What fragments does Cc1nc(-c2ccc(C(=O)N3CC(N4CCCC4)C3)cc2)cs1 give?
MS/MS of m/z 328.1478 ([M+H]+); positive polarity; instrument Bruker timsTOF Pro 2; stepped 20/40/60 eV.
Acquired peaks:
**large (above 30% of base peak)** 110.097 [C7H12N+] 174.038 [C10H8NS+] 202.033 [C11H8NOS+] 328.149 [C18H22N3OS+]
**medium (5-30%)** 84.081 [C5H10N+] 89.039 [C7H5+] 133.011 204.030
CCS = 187.1
